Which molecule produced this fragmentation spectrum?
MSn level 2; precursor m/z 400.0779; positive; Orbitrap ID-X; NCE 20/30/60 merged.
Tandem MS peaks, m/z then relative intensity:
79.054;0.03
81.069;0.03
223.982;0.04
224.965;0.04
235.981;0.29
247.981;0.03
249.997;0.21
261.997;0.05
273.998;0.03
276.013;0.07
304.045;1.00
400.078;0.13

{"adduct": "[M+H]+", "formula": "C18H18BrN5O", "groups": "aniline nitrogen, benzene ring, piperidine, pyrimidine, aryl bromide", "smiles": "O(CC1CCN(c2ncc3cc(Br)ccc3n2)CC1)c1cnccn1"}
